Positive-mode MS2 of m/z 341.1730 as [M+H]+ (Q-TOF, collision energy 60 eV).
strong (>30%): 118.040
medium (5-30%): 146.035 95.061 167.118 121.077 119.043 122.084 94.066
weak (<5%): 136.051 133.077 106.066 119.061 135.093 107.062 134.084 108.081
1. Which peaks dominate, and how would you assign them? 167.118 C9H15N2O+, 146.035 C7H4N3O+, 133.077 C8H9N2+, 122.084 C7H10N2+, 121.077 C7H9N2+, 118.040 C6H4N3+, 95.061 C5H7N2+, 94.066 C6H8N+
2. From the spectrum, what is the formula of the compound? C17H20N6O2
3. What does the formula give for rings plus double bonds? 11
4. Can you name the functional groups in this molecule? amide, pyridine, imidazole, pyrazole
5. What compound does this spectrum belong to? N-{[(2R,3S)-2-(1-methyl-1H-pyrazol-5-yl)oxan-3-yl]methyl}-3H-imidazo[4,5-b]pyridine-5-carboxamide
6. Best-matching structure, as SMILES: Cn1nccc1C1OCCCC1CNC(=O)c1ccc2nc[nH]c2n1
